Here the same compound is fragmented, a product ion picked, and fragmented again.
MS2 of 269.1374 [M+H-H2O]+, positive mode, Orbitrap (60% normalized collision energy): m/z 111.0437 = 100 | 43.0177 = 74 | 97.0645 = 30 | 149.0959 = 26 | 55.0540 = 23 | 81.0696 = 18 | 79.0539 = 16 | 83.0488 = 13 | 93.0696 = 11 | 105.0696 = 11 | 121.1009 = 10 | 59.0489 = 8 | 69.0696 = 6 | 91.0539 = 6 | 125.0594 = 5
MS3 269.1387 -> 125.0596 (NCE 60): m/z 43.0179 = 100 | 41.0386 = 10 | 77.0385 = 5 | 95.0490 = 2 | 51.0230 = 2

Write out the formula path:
C14H21O5+ -(C7H12O3)-> C7H9O2+
formula	C14H22O6
class	Lipids and lipid-like molecules > Fatty Acyls > Fatty alcohols
smiles	CCC(C)(C(=O)CC1C(=O)OC(C)(O)C1C)C(=O)OC
name	methyl 2-ethyl-4-[(3R,4R,5S)-5-hydroxy-4,5-dimethyl-2-oxooxolan-3-yl]-2-methyl-3-oxobutanoate
